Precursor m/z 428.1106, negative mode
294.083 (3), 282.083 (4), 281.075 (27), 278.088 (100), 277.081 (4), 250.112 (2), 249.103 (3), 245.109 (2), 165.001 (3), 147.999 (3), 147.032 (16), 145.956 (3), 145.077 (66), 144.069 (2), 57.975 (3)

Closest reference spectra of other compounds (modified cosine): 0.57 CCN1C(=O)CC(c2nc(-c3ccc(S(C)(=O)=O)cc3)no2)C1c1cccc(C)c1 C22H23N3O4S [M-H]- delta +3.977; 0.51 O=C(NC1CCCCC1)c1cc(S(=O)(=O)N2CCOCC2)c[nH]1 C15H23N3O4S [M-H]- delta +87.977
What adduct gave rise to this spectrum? [M-H]-
Determine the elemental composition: C21H23N3O3S2
Which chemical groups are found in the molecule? aniline nitrogen; sulfonamide; benzene ring; morpholine; thiazole
What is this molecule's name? N-(3,4-dimethylphenyl)-4-[4-(4-morpholinylsulfonyl)phenyl]-1,3-thiazol-2-amine
Structure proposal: Cc1ccc(Nc2nc(-c3ccc(S(=O)(=O)N4CCOCC4)cc3)cs2)cc1C
MS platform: Orbitrap ID-X
CE: 60% (normalized)
